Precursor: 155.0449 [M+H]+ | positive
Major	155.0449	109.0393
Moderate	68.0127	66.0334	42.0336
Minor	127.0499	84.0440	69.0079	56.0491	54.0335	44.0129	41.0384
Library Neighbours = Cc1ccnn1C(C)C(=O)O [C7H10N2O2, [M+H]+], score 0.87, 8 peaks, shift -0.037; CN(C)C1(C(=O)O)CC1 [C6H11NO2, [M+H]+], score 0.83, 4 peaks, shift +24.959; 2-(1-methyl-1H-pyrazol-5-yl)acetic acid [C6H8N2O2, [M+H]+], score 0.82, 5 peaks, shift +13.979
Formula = C6H6N2O3
Rdbe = 5
Smiles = Cc1cc(C(=O)O)nc(=O)[nH]1
Instrument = Orbitrap ID-X
Collision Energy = merged NCE 20/30/60
